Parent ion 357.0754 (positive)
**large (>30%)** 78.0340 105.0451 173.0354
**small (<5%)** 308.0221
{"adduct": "[M+H]+", "formula": "C17H13ClN4O3", "fragments": "173.0354 C9H5N2O2+", "rdbe": "13", "smiles": "CNC(=O)c1cc(NC(=O)c2cnc3ccccn3c2=O)ccc1Cl", "instrument": "Bruker timsTOF Pro 2", "collision_energy": "40 eV", "ccs": "182.6"}
